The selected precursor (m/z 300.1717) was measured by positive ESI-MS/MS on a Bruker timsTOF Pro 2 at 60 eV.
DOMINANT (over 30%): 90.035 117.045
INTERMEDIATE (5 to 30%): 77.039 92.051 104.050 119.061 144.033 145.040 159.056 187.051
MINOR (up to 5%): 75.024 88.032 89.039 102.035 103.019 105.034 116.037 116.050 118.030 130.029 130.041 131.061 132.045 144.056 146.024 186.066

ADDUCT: [M+H]+
NEUTRAL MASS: 299.1634
PRECURSOR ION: C17H22N3O2+
FORMULA: C17H21N3O2
RDBE: 9
SMILES: Cc1nc(-c2cccc(C(=O)N3CCCCCCC3)c2)no1
